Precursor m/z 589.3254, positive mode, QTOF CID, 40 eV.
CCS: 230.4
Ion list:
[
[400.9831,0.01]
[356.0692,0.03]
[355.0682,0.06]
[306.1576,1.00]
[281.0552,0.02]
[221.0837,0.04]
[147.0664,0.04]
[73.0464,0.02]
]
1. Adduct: [2M+Na]+
2. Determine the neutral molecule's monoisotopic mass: 283.1685
3. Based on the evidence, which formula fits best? C17H21N3O
4. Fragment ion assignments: 306.1576 C17H21N3NaO+
